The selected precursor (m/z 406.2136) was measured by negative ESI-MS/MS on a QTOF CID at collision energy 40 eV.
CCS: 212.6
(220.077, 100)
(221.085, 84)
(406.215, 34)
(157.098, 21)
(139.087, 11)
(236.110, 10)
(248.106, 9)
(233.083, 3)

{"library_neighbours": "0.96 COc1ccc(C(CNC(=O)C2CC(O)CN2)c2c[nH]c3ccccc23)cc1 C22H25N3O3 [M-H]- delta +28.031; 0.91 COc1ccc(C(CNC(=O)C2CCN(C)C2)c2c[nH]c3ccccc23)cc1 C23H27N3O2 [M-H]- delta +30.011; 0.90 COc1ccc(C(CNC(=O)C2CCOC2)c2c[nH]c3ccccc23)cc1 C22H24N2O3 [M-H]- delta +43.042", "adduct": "[M-H]-", "neutral_mass": "407.2209", "candidate_formulas": "C24H29N3O3 (0.0 ppm), C22H31F2N3S (+0.5 ppm), C21H30FN3O4 (-2.8 ppm); 65 CHNOPSFCl formulas within 10 ppm", "formula": "C24H29N3O3", "name": "2-(3-hydroxypiperidin-1-yl)-N-[2-(1H-indol-3-yl)-2-(4-methoxyphenyl)ethyl]acetamide", "smiles": "c12ccccc1c(C(CNC(=O)CN1CCCC(O)C1)c1ccc(OC)cc1)c[nH]2"}
